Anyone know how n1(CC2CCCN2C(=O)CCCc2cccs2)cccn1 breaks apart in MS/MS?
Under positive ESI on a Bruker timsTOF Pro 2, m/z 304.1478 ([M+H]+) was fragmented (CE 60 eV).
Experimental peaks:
strong (>30%): 84.0818 97.0116
medium (5-30%): 91.0552 111.0275 125.0432 135.0273 138.0927
weak (<5%): 77.0396 82.0662 153.0372
